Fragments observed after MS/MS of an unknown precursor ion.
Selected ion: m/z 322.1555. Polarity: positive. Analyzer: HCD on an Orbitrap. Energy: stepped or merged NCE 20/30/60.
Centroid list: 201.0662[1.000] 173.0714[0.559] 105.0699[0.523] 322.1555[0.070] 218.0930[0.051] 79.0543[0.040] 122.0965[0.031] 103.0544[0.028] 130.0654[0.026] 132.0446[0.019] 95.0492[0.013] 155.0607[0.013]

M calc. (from [M+H]+): 322.1555 - 1.0073 = 321.1482 Da
We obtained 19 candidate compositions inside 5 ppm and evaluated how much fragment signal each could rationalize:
C19H19N3O2 +1.5 ppm, 100%
C16H20FN3O3 -2.0 ppm, 100%
C9H17F2N9O2 +2.8 ppm, 98%
Equal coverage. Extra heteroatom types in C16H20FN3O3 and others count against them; C19H19N3O2 stands (+1.5 ppm, RDBE 12).
How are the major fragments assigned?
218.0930 C11H12N3O2+, loss of C8H8
201.0662 C11H9N2O2+, loss of C8H11N
173.0714 C10H9N2O+, loss of C9H11NO
122.0965 C8H12N+, loss of C11H8N2O2
105.0699 C8H9+, loss of C11H11N3O2
79.0543 C6H7+, loss of C13H13N3O2
Substructure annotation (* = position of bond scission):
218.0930 *NC(=O)CCc1nc2ccccc2c(=O)[nH]1
201.0662 *C(=O)CCc1nc2ccccc2c(=O)[nH]1
173.0714 *CCc1nc2ccccc2c(=O)[nH]1
122.0965 *NC(C)c1ccccc1
Compound: CC(NC(=O)CCc1nc2ccccc2c(=O)[nH]1)c1ccccc1; Formula: C19H19N3O2
